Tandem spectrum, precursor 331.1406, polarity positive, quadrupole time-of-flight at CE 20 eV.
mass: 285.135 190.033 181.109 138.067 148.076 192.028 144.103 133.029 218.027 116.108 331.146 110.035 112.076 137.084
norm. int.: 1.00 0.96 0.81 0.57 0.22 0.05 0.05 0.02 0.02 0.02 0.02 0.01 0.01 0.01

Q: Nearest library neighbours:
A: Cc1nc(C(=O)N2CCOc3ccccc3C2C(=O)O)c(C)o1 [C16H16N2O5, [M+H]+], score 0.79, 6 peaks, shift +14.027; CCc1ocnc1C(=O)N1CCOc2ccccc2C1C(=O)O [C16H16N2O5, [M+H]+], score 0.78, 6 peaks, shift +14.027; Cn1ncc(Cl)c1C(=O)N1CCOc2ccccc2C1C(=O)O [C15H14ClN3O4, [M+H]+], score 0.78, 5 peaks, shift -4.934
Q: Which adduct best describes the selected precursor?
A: [M+H]+
Q: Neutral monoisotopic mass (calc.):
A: 330.1328
Q: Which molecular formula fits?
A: C16H18N4O4
Q: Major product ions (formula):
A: 285.135 C15H17N4O2+; 192.028 C9H6NO4+; 181.109 C8H13N4O+; 148.076 C9H10NO+; 138.067 C6H8N3O+
Q: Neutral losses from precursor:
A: CH2O2 (formic acid (or H2O + CO)) to 285.135
Q: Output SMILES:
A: CCn1nc(C)c(C(=O)N2CCOc3ccccc3C2C(=O)O)n1
Q: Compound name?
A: 4-(2-ethyl-5-methyl-2H-1,2,3-triazole-4-carbonyl)-2,3,4,5-tetrahydro-1,4-benzoxazepine-5-carboxylic acid
